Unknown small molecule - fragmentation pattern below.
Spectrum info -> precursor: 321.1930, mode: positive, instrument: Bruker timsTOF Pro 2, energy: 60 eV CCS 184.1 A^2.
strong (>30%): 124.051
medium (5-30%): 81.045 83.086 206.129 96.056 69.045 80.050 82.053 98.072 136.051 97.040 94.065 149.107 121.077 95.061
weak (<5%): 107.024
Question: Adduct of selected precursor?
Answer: [M+H]+
Question: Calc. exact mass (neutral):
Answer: 320.1848
Question: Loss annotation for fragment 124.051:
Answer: C11H19NO2
Question: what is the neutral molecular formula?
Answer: C16H24N4O3
Question: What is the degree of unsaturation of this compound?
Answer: 7
Question: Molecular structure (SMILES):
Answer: C1CCCCC1c1nn(C)cc1NC(=O)NC1CC(C(=O)O)C1
